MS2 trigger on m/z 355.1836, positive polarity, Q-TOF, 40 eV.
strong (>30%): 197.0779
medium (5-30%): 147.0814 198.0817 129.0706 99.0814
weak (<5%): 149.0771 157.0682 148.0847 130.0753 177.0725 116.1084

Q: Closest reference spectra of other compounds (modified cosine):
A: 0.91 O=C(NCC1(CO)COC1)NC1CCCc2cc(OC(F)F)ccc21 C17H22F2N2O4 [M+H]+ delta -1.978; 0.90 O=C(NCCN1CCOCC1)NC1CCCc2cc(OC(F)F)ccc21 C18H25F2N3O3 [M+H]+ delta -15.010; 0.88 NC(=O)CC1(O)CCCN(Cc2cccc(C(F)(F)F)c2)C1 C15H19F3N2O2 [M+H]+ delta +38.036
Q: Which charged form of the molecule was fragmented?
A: [M+H]+
Q: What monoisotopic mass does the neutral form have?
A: 354.1755
Q: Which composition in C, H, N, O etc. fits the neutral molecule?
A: C18H24F2N2O3
Q: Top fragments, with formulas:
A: 197.0779 C11H11F2O+; 99.0814 C6H11O+
Q: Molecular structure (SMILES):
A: c12cc(OC(F)F)ccc1C(NC(=O)NCC1CCOCC1)CCC2
